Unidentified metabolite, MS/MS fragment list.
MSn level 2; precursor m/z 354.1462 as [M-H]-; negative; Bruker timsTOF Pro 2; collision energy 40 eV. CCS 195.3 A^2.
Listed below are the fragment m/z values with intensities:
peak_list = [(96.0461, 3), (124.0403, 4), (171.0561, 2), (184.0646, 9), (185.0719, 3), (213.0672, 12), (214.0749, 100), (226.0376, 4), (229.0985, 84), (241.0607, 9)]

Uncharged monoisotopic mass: 355.1532
Annotated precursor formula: C19H20N3O4-
Fragmentation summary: 229.0985 C13H13N2O2-, 214.0749 C12H10N2O2-, 213.0672 C12H9N2O2-
Annotation, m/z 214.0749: C12H10N2O2-
How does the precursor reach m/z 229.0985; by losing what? C6H7NO2
Candidate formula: C19H21N3O4
How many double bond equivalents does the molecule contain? 11
Which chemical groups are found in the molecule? amide; lactam; methoxy; benzene ring; pyridine
Molecular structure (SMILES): COc1cc(OC)cc(-c2cccc(NC(=O)C3CCNC(=O)C3)n2)c1
